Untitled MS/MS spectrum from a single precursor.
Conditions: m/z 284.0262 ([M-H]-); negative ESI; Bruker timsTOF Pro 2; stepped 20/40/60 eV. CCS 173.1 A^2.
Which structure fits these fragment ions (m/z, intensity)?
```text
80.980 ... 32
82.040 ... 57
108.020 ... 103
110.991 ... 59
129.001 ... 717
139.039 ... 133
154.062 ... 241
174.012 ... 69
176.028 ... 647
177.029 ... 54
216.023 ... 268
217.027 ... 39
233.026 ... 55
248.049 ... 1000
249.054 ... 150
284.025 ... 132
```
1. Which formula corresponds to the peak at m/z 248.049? C11H10N3O2S-
2. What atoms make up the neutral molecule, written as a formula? C11H12ClN3O2S
3. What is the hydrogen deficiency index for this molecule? 7
4. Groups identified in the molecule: amide, methoxy, thiophene, pyrazole, aryl chloride
5. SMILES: COCC(=O)Nc1ccnn1Cc1ccc(Cl)s1
